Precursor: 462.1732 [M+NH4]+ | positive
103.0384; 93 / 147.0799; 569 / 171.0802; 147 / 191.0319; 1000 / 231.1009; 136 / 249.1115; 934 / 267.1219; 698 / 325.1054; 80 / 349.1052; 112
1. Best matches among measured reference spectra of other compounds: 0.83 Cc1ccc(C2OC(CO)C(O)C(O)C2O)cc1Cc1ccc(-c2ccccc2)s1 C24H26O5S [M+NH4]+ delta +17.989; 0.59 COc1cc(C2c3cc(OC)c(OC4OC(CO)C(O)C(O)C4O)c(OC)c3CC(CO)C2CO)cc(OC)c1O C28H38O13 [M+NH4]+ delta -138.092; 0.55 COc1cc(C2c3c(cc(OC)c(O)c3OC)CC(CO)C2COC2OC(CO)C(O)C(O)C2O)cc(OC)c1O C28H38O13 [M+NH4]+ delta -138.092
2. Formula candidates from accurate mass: C18H23F6N2O2P (-1.7 ppm), C20H30ClN2O3PS (-2.1 ppm), C24H25FO5S (-2.9 ppm), C14H28F3O10P (+4.9 ppm); 134 CHNOPSFCl formulas within 5 ppm
3. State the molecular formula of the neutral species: C24H25FO5S
4. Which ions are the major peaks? 349.1052 C22H18FOS+, 325.1054 C20H18FOS+, 249.1115 C14H17O4+, 231.1009 C14H15O3+, 191.0319 C11H8FS+, 171.0802 C12H11O+, 147.0799 C10H11O+, 103.0384 C4H7O3+
5. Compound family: Organooxygen compounds / Carbohydrates and carbohydrate conjugates
6. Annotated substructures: alcohol, benzene ring, thiophene, aryl fluoride
7. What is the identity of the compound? Canagliflozin
8. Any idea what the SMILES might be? Cc1ccc(C2OC(CO)C(O)C(O)C2O)cc1Cc1ccc(-c2ccc(F)cc2)s1
9. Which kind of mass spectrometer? Orbitrap ID-X
10. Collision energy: NCE 20%
